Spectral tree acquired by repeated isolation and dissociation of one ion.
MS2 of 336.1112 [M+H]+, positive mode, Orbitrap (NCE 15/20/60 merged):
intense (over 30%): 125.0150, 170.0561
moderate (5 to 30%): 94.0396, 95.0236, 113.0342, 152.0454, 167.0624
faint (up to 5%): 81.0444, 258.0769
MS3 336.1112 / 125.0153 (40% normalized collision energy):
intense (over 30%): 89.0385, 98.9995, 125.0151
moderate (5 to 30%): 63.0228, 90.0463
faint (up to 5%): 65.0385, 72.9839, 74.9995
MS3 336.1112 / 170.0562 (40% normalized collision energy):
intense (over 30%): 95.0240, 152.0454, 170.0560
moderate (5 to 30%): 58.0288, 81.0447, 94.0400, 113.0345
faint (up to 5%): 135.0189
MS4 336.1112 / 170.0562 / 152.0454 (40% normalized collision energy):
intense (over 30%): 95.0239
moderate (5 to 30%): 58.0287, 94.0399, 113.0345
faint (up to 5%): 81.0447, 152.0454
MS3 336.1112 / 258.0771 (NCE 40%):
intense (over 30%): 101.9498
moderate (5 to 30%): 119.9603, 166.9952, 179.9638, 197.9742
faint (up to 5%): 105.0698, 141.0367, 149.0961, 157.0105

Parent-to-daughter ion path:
C16H19ClN3O3+, minus C9H13N3O3 gives C7H6Cl+
C16H19ClN3O3+, minus C10H11Cl gives C6H8N3O3+, minus H2O gives C6H6N3O2+
FORMULA	C16H18ClN3O3
SMILES	CC(C)(Cc1ccccc1Cl)NC(=O)Cn1ccc(C(=O)O)n1
